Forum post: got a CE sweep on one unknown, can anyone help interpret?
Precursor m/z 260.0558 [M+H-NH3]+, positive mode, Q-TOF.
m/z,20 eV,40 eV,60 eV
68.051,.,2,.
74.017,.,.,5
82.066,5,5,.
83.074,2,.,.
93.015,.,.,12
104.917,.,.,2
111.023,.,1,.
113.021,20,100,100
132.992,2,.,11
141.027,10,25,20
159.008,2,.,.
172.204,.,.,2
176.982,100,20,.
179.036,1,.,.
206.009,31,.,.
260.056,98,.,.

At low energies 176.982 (C6H3F2O2S+) dominates the spectrum; 113.021 (C6H3F2+) does so at high energies.
{"fragments": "206.009 C7H6F2NO2S+; 176.982 C6H3F2O2S+; 132.992 C5H3F2S+; 113.021 C6H3F2+", "formula": "C11H14F2N2O2S", "smiles": "NC1CCCN(S(=O)(=O)c2ccc(F)c(F)c2)C1", "name": "1-(3,4-difluorobenzenesulfonyl)piperidin-3-amine"}
